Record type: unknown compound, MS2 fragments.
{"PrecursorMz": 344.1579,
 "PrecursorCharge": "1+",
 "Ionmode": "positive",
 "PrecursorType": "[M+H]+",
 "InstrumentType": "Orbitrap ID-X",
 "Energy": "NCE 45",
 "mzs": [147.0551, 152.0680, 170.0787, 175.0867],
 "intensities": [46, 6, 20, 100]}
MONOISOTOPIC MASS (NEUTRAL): 343.1508. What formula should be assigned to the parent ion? C16H21F3N3O2+. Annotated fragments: 175.0867 C10H11N2O+; 170.0787 C6H11F3NO+; 147.0551 C8H7N2O+. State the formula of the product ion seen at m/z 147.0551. C8H7N2O+. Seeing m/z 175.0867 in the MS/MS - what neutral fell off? C6H10F3NO. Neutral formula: C16H20F3N3O2. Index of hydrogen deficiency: 7. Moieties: alcohol; urea; pyridine; piperidine; trifluoromethyl. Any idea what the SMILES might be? O=C(Nc1ccc(C2CCC2)cn1)N1CCC(O)(C(F)(F)F)CC1.
